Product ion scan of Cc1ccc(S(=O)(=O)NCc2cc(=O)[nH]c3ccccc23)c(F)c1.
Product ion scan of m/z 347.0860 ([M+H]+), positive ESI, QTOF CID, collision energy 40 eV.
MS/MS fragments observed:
mz:
109.046,118.065,125.040,128.050,130.066,145.052,145.077,146.061,155.061,172.063,173.008,173.071
Relative:
0.067,0.064,0.046,0.109,0.201,0.023,0.099,0.067,0.273,0.069,0.051,1.000
